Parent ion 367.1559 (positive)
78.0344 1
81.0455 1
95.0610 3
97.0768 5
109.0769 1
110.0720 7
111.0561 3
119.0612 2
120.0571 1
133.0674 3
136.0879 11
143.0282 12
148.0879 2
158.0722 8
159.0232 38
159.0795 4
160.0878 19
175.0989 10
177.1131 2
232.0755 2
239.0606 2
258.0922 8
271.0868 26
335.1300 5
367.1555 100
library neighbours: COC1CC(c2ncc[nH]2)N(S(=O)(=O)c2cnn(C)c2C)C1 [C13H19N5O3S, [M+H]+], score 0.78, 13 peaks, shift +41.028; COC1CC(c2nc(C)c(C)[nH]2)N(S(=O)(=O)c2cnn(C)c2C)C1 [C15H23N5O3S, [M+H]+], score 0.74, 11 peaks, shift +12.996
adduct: [M+H]+
formula: C15H22N6O3S
smiles: COC1CC(c2nc(C3CC3)n[nH]2)N(S(=O)(=O)c2cnn(C)c2C)C1
instrument: Bruker timsTOF Pro 2
collision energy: 20/40/60 eV combined
